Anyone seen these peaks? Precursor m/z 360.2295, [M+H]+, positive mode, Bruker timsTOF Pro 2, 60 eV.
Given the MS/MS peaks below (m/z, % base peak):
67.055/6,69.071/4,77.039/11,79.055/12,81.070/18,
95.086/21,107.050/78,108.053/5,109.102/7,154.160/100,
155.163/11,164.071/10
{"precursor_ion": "C20H30N3O3+", "fragments": "164.071 C9H10NO2+, 154.160 C10H20N+, 109.102 C8H13+, 107.050 C7H7O+, 95.086 C7H11+, 81.070 C6H9+, 79.055 C6H7+, 77.039 C6H5+", "formula": "C20H29N3O3", "groups": "amide; urea; benzene ring; piperidine", "smiles": "NC(=O)COc1cccc(CNC(=O)N2CCC(C3CCCC3)CC2)c1"}
